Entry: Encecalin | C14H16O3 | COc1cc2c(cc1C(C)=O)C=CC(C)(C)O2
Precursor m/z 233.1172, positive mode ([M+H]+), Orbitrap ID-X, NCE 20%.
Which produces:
over 30%: 233.1177
5 to 30%: 191.1071 215.1073
up to 5%: 43.0180
